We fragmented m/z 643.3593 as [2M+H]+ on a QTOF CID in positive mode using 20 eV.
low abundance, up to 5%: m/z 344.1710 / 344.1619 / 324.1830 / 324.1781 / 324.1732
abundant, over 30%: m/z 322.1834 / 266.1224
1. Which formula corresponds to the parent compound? C18H27NO2S
2. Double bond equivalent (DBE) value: 6
3. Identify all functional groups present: amide, benzene ring
4. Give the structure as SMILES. CC(C)(C)S(=O)Cc1cccc(NC(=O)C2CCCCC2)c1
